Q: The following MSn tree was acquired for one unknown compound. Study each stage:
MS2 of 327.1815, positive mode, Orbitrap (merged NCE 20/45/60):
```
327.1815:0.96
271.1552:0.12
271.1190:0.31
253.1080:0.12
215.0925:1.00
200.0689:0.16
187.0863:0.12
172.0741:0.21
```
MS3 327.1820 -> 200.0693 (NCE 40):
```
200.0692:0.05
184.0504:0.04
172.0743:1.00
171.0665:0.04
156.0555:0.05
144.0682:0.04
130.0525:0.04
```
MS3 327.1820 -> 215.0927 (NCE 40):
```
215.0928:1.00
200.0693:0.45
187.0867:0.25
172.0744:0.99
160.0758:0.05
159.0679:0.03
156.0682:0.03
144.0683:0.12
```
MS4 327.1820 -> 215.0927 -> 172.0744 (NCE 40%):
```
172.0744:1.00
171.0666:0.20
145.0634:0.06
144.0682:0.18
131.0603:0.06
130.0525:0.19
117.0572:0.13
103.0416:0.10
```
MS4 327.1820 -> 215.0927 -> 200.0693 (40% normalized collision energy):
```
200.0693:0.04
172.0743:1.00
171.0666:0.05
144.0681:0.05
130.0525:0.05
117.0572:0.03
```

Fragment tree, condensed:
C18H23N4O2+ -(C7H12O)-> C11H11N4O+ -(CH3)-> C10H8N4O+
{"adduct": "[M+H]+", "formula": "C18H22N4O2", "smiles": "CCC(=O)Nc1nn(CC(C)C)c2nc3ccc(OC)cc3cc12"}
